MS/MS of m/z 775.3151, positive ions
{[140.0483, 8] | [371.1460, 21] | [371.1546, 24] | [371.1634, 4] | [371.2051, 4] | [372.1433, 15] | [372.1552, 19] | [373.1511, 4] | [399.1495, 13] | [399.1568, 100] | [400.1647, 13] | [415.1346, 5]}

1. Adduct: [2M+Na]+
2. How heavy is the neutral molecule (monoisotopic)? 376.1648
3. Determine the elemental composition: C20H20N6O2
4. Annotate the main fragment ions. 372.1433 C19H19N5NaO2+; 140.0483 C10H6N+
5. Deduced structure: Cc1ccccc1-c1nnn(CC(=O)N2c3ccccc3NC(=O)C2(C)C)n1
6. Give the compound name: 3,3-dimethyl-4-{2-[5-(2-methylphenyl)-2H-1,2,3,4-tetrazol-2-yl]acetyl}-1,2,3,4-tetrahydroquinoxalin-2-one
7. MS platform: Bruker timsTOF Pro 2
8. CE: stepped 20/40/60 eV
9. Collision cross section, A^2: 261.1
